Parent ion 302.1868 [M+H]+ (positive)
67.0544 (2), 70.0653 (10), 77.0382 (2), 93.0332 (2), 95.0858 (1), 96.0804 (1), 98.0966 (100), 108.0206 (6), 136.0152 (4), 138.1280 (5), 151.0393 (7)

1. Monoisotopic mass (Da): 301.1790
2. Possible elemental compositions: C17H23N3O2 (+1.6 ppm), C14H27ClF3N (+3.7 ppm), C12H24ClN7 (+4.5 ppm); 15 CHNOPSFCl formulas within 10 ppm
3. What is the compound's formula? C17H23N3O2
4. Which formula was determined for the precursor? C17H24N3O2+
5. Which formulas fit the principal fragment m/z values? 151.0393 C6H5N3O2+, 108.0206 C4H2N3O+, 98.0966 C6H12N+, 70.0653 C4H8N+
6. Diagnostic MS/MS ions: 77.0382 = phenyl
7. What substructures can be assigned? alcohol; tertiary amine; benzene ring; piperidine
8. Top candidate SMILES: OCCC1CCCCN1Cc1nnc(Cc2ccccc2)o1
9. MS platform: Bruker timsTOF Pro 2
10. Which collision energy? 60 eV
11. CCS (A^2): 171.3
